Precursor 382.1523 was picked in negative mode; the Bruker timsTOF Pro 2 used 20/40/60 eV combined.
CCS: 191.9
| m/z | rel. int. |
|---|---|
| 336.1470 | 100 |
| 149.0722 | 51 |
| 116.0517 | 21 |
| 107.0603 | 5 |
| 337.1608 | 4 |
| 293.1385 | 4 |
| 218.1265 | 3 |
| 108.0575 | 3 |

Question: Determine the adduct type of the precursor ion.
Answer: [M+HCOO]-
Question: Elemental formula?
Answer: C18H19N5O2
Question: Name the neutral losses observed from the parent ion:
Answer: CH2O2 (formic acid from the adduct) to 336.1470
Question: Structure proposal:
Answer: NC(=O)C(NC(=O)NCCc1cn2ccccc2n1)c1ccccc1
